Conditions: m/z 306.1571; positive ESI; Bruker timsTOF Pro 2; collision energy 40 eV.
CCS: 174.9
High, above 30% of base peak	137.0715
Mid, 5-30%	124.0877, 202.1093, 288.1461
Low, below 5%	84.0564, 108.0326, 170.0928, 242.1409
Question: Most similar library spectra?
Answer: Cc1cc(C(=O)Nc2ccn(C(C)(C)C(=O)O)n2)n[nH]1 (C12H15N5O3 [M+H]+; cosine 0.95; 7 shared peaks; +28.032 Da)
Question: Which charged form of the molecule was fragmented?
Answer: [M+H]+
Question: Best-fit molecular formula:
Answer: C14H19N5O3
Question: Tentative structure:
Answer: CCCc1cc(C(=O)Nc2ccn(C(C)(C)C(=O)O)n2)[nH]n1
